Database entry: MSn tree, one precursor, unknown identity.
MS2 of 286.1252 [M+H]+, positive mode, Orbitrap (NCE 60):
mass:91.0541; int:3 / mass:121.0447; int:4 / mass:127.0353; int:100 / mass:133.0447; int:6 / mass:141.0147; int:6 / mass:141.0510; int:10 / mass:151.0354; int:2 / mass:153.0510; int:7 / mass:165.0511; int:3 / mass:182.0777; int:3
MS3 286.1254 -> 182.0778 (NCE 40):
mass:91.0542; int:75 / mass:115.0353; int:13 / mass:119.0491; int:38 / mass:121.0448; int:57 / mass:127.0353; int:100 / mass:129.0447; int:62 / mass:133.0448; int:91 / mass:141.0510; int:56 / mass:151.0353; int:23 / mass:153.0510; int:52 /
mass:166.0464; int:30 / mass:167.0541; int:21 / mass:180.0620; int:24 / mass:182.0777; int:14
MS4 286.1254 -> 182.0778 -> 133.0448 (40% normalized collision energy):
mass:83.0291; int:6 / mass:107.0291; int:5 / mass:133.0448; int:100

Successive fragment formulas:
C14H18F2NO3+ -(C4H8O3)-> C10H10F2N+ -(CH4FN)-> C9H6F+
FORMULA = C14H17F2NO3
SMILES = O1CCC(NCC(=O)OCC)C1c1ccc(F)c(F)c1
